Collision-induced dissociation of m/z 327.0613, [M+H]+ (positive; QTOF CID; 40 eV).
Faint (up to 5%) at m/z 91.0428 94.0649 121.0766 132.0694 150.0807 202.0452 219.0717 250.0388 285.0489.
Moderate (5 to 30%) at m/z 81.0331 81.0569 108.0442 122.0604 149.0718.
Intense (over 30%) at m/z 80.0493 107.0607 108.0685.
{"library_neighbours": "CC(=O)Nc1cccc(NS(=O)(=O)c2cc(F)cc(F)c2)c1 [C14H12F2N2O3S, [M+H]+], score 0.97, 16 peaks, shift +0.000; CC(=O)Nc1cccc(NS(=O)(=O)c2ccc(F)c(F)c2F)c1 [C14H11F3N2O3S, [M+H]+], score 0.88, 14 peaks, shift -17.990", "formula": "C14H12F2N2O3S", "precursor_ion": "C14H13F2N2O3S+", "neutral_losses": "C2H2O (ketene) to 285.0489", "name": "N-[3-(3,4-difluorobenzenesulfonamido)phenyl]acetamide", "smiles": "CC(=O)Nc1cccc(NS(=O)(=O)c2ccc(F)c(F)c2)c1"}
